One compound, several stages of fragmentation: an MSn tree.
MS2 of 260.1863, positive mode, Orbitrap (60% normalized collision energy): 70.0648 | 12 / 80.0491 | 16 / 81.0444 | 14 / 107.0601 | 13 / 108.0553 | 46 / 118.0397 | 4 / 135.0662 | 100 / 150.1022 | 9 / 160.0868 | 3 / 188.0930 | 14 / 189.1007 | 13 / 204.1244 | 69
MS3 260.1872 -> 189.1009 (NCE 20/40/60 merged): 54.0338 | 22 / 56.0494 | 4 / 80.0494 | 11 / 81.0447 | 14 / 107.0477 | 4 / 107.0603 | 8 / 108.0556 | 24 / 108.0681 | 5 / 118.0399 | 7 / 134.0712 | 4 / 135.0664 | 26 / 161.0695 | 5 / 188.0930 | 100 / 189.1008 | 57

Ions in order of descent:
C14H22N5+ -(C5H11)-> C9H11N5+
ADDUCT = [M+H]+
FORMULA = C14H21N5
SMILES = CC(C)c1nccc(Nc2cnn(C(C)(C)C)c2)n1
